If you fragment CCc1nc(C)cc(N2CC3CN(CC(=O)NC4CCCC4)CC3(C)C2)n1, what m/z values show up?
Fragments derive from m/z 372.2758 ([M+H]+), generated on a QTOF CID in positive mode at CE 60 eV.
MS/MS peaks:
No.,mass/charge,Abund,ion
1,108.081,16,C7H10N+
2,121.076,36,C7H9N2+
3,123.092,98,C7H11N2+
4,138.103,21,C7H12N3+
5,150.103,36,C8H12N3+
6,164.119,44,C9H14N3+
7,188.119,14,C11H14N3+
8,202.134,100,C12H16N3+
9,204.150,69,C12H18N3+
10,216.150,62,C13H18N3+
11,218.166,21,C13H20N3+
12,232.181,23,C14H22N3+
